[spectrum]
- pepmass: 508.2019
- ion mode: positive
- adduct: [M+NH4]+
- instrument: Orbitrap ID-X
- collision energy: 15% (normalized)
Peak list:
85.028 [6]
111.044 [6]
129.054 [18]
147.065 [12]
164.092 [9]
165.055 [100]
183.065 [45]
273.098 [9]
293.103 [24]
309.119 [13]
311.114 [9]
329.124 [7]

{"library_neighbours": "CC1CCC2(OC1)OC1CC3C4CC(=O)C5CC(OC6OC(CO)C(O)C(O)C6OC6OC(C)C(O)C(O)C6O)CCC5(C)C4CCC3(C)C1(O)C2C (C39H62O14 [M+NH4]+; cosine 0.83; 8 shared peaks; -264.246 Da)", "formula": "C21H30O13", "class": "Terpene glycosides", "groups": "ketone; alcohol; glycoside", "smiles": "O1C(C)C(O)C(O)C(O)C1OC12C=COC(OC3OC(CO)C(O)C(O)C3O)C1C(C)=CC2=O", "name": "Teucardoside"}
